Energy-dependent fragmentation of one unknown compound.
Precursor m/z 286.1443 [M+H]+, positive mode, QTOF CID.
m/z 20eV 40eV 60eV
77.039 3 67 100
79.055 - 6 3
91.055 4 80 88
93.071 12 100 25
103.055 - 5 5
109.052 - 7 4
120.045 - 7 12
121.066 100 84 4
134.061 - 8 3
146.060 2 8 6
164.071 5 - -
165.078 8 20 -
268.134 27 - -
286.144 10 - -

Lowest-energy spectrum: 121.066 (C8H9O+) on top. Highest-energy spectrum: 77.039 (C6H5+) on top.
FRAGMENTS: 268.134 C17H18NO2+; 165.078 C9H11NO2+; 121.066 C8H9O+; 120.045 C7H6NO+; 93.071 C7H9+; 91.055 C7H7+; 77.039 C6H5+
FORMULA: C17H19NO3
NAME: (4-{[4-(hydroxymethyl)phenyl]methyl}-3,4-dihydro-2H-1,4-benzoxazin-2-yl)methanol
SMILES: OCc1ccc(CN2CC(CO)Oc3ccccc32)cc1
